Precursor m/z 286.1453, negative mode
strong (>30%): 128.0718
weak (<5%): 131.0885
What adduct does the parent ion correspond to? [M-H]-. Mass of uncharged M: 287.1521. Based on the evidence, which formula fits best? C17H21NO3. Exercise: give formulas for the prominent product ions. 128.0718 C6H10NO2-. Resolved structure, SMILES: O=C(O)C1CCCN(C(=O)Cc2ccc3c(c2)CCC3)C1. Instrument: Bruker timsTOF Pro 2. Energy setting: 40 eV. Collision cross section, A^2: 182.6.
